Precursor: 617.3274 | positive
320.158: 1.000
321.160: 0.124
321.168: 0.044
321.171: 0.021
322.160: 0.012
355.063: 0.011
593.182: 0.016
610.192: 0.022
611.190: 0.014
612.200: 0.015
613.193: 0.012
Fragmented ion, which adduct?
[2M+Na]+
Give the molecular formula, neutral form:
C14H23N3O4
Annotate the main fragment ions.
320.158 C14H23N3NaO4+
MS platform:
Bruker timsTOF Pro 2
Which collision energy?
20 eV
CCS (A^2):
228.0
